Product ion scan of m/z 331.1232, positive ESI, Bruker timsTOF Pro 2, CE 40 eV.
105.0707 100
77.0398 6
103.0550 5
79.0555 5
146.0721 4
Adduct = [M+H]+
Formula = C16H18N4O2S
Groups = nitrile; sulfonamide; benzene ring; pyridine
Smiles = Cc1ccccc1CS(=O)(=O)NCCNc1ncccc1C#N
